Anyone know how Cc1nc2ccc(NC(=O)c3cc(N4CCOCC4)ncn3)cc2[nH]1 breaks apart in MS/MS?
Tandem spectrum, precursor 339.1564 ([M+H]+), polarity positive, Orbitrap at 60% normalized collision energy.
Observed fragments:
174.0663 | 100; 166.0975 | 30; 95.0603 | 13; 133.0396 | 6; 137.0710 | 5; 122.0712 | 4; 81.0447 | 2
